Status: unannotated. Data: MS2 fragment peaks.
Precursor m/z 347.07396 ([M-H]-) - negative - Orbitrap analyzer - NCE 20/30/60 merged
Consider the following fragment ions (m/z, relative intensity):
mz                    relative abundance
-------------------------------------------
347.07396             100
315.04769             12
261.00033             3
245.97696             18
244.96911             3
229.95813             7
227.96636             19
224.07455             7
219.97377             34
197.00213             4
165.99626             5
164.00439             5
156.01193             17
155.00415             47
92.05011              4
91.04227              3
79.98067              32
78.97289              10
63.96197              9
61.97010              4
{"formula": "C13H20N2O5S2", "smiles": "COC1CC(NS(=O)(=O)c2cccc(S(N)(=O)=O)c2)C1(C)C"}
